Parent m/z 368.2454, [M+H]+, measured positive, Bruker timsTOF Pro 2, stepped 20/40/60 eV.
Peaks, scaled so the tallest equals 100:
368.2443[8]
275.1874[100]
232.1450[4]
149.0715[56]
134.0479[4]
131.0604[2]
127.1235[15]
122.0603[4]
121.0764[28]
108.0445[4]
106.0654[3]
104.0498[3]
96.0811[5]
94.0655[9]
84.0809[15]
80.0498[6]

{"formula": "C21H29N5O", "smiles": "c1(CCN2CCC(N(C)C(=O)C3CC3c3cnn(C)c3)CC2)ccncc1"}
